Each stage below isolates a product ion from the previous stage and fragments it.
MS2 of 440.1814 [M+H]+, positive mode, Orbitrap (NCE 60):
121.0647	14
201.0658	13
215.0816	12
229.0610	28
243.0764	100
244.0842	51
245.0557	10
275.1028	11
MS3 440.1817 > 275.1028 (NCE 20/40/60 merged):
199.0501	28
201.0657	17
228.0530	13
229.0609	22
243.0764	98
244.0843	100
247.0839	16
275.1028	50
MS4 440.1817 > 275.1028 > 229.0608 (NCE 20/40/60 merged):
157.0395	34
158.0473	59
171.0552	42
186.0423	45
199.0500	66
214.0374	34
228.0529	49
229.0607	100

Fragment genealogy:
C23H26N3O6+ -(C9H11NO2)-> C14H15N2O4+ -(C2H6O)-> C12H9N2O3+
Formula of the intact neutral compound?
C23H25N3O6
Predicted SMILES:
c1(OC)cc(-c2ccc(=O)n(CC(=O)NCc3cccc(OC)c3)n2)cc(OC)c1OC
